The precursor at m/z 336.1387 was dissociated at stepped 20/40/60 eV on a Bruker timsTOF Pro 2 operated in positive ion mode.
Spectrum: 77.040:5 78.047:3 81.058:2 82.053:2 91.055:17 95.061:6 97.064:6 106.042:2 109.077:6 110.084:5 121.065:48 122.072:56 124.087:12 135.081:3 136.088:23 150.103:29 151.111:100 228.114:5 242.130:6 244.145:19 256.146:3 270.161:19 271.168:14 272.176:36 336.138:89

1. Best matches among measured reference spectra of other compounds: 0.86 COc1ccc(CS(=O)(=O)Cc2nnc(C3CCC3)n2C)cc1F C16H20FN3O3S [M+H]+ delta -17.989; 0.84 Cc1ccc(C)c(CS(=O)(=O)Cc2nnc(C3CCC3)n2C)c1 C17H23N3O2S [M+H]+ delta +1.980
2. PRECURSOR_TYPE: [M+H]+
3. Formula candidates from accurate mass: C16H18F5NO (+1.7 ppm), C16H21N3O3S (+3.2 ppm), C8H20ClF2N7O3 (+9.0 ppm); 58 CHNOPSFCl formulas within 10 ppm
4. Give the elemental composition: C16H21N3O3S
5. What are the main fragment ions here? 150.103 C8H12N3+, 122.072 C6H8N3+, 121.065 C8H9O+
6. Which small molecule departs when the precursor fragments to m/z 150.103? C8H10O3S
7. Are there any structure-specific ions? 91.055 = benzyl/tropylium, 77.040 = phenyl
8. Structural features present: sulfone; methoxy; benzene ring
9. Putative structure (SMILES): COc1cccc(CS(=O)(=O)Cc2nnc(C3CCC3)n2C)c1
